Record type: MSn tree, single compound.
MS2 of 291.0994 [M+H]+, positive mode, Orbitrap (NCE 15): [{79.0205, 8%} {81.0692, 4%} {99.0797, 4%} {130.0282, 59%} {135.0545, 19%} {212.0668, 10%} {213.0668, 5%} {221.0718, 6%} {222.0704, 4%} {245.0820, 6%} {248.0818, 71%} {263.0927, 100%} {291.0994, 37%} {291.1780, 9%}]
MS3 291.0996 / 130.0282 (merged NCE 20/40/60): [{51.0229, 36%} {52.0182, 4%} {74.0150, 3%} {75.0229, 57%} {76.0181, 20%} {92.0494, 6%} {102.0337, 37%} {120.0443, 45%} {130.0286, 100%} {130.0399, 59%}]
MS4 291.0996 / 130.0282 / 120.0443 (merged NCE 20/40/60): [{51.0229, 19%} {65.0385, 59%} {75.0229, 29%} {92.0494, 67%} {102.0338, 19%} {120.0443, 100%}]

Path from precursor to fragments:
C15H11N6O+, minus C7H7N5 gives C8H4NO+
FORMULA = C15H10N6O
SMILES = N#Cc1cccc(C(=O)Nc2cccc(-c3nn[nH]n3)c2)c1
NAME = 3-Cyano-N-[3-(1H-tetrazol-5-yl)-phenyl]-benzamide
